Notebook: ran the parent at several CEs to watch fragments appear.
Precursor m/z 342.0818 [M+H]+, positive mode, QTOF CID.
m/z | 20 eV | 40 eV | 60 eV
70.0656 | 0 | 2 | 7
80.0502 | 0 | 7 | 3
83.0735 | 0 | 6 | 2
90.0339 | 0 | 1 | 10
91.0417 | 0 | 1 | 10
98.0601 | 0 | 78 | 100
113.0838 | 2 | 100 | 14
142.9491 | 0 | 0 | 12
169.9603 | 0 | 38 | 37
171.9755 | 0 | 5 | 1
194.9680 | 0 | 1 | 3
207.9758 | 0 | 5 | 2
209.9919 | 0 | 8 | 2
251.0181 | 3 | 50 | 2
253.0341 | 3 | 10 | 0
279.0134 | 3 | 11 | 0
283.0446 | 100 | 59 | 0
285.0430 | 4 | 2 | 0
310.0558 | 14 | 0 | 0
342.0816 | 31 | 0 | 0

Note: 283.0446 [C12H16BrN2O+] is the top peak at low CE, replaced by 98.0601 [C5H8NO+] once the energy is high.
- For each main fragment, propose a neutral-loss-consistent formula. 310.0558 C13H17BrN3O+; 283.0446 C12H16BrN2O+; 279.0134 C12H12BrN2O+; 251.0181 C11H12BrN2+; 169.9603 C6H5BrN+; 113.0838 C6H11NO+; 98.0601 C5H8NO+; 91.0417 C6H5N+
- Molecular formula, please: C14H20BrN3O2
- In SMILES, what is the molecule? CNC(=O)C1(COC)CCCN1Cc1ccc(Br)cn1
